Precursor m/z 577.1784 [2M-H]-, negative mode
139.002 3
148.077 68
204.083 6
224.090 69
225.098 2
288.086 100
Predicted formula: C13H14F3NO3
Assign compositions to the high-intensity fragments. 224.090 C12H12F2NO-; 204.083 C12H11FNO-; 148.077 C9H10NO-
Sum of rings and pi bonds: 6
Structure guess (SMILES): Cc1ccc(C)c(C(=O)NC(CC(=O)O)C(F)(F)F)c1
Instrument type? Bruker timsTOF Pro 2
Collision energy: 40 eV
Collision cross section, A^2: 213.2
